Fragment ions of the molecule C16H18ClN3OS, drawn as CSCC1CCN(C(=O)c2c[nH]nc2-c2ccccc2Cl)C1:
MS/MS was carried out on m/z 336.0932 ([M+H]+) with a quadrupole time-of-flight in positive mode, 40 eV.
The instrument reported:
m/z | 84.0808 | 132.0846 | 150.0106 | 178.0055 | 205.0167
Abundance | 67 | 225 | 28 | 106 | 1000
assignment | C5H10N+ | C6H14NS+ | - | - | C10H6ClN2O+
